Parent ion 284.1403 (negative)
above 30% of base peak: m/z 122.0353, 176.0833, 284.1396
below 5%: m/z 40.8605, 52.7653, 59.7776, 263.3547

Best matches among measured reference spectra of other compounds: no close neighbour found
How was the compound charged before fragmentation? [M-H]-
Candidate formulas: C16H19N3O2 (-0.5 ppm), C8H21ClFN7O (-1.5 ppm), C14H18F3N3 (+8.0 ppm), C10H21F2N3O4 (-8.5 ppm), C12H15N9 (+8.9 ppm); 22 CHNOPSFCl formulas within 10 ppm
Formula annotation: C16H19N3O2
What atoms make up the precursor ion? C16H18N3O2-
Main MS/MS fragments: 176.0833 C9H10N3O-; 122.0353 C5H4N3O-
Connectivity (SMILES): O=C(Cc1cccc(O)c1)Nc1cc(C2CCCC2)[nH]n1
Instrument: Bruker timsTOF Pro 2
CE: stepped 20/40/60 eV
CCS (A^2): 194.9
